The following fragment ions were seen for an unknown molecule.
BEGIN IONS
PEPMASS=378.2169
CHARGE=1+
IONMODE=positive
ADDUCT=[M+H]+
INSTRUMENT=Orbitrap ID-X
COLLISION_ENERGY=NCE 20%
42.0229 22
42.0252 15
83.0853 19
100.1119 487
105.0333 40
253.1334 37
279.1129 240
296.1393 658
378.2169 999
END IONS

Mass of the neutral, [M+H]+ basis: 378.2169 - 1.0073 = 377.2096 Da
Candidates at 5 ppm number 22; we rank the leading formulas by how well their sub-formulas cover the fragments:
C13H25F2N9O2 -0.8 ppm, 98%
C23H27N3O2 -1.9 ppm, 98%
C14H29FN7O2P -2.2 ppm, 98%
C15H31N5O4S -0.1 ppm, 95%
Candidate C23H27N3O2 preferred (-1.9 ppm, RDBE 12); candidates such as C13H25F2N9O2 achieve the same coverage only with more heteroatom kinds.
Candidate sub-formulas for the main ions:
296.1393 C17H18N3O2+, loss of C6H10
279.1129 C17H15N2O2+, loss of C6H13N
253.1334 C16H17N2O+, loss of C7H11NO
105.0333 C7H5O+, loss of C16H23N3O; benzoyl
100.1119 C6H14N+, loss of C17H14N2O2
Likely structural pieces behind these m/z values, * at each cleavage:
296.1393 *NC(=O)Nc1ccc2c(c1)CN(C(=O)c1ccccc1)CC2
279.1129 *C(=O)Nc1ccc2c(c1)CN(C(=O)c1ccccc1)CC2
253.1334 *Nc1ccc2c(c1)CN(C(=O)c1ccccc1)CC2
105.0333 *C(=O)c1ccccc1
Result: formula C23H27N3O2, SMILES c1cc(NC(=O)NC2CCCCC2)cc2c1CCN(C(=O)c1ccccc1)C2
